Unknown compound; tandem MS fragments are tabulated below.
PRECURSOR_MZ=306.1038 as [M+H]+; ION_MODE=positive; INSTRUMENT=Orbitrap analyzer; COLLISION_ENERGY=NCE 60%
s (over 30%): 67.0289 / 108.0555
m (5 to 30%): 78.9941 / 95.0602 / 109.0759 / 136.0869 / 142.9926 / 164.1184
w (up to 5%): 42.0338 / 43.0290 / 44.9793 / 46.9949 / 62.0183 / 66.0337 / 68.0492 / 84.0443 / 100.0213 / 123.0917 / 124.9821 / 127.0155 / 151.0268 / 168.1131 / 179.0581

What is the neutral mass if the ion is [M+H]+? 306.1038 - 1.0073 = 305.0965 Da.
Entry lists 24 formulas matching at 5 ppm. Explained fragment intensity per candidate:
C12H20ClN3O2S +0.2 ppm, 98%
C10H14ClF2N7 -0.7 ppm, 89%
C11H20N3O3PS +0.7 ppm, 98%
C10H16FN5O3S +2.4 ppm, 98%
Both C11H20N3O3PS and C12H20ClN3O2S account for the product ions equally. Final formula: C11H20N3O3PS (+0.7 ppm, RDBE 4).
Explaining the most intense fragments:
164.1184 C9H14N3+, loss of C2H7O3PS
142.9926 C2H8O3PS+, loss of C9H13N3
136.0869 C7H10N3+, loss of C4H11O3PS
95.0602 C5H7N2+, loss of C6H14NO3PS
Bond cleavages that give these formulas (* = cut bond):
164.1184 *c1cc(C)nc(N(CC)CC)n1
142.9926 *OP(=S)(OC)OC
95.0602 *c1cc(C)nc(*)n1
This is Pirimiphos-methyl (C11H20N3O3PS): CCN(CC)c1nc(C)cc(OP(=S)(OC)OC)n1
